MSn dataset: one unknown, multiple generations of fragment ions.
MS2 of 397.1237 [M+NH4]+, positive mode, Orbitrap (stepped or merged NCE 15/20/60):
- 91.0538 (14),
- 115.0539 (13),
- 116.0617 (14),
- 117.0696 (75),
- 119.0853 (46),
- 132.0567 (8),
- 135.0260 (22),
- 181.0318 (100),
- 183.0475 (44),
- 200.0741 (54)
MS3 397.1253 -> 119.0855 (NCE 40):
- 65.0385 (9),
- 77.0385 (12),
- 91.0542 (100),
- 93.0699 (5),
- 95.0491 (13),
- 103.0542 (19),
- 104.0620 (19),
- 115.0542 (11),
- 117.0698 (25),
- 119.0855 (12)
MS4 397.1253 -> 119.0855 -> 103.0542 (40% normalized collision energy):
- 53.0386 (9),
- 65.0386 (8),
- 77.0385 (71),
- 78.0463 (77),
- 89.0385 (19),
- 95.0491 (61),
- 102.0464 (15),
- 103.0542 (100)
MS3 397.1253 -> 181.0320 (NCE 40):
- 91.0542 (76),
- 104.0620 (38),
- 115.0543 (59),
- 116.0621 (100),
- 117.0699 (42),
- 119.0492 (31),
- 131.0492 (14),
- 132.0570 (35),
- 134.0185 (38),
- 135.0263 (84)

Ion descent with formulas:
C18H25N2O4S2+ -(C9H14N2O4S2)-> C9H11+ -(CH4)-> C8H7+
C18H25N2O4S2+ -(C9H16N2O2S)-> C9H9O2S+
1. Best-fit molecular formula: C18H21NO4S2
2. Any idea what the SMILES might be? Cc1ccc(CCS(=O)(=O)NC2CS(=O)(=O)Cc3ccccc32)cc1
